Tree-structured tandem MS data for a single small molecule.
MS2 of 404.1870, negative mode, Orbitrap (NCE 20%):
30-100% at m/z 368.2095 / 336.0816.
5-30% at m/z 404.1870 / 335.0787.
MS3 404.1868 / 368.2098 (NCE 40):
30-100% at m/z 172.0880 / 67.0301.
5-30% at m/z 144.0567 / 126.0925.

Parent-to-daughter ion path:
C20H27ClN5O2-, minus ClH gives C20H26N5O2-
Q: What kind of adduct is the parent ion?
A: [M+Cl]-
Q: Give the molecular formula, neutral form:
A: C20H27N5O2
Q: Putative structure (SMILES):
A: CC(CC(=O)NCc1cccnc1-n1ccnc1)NC(=O)C1CCCCC1
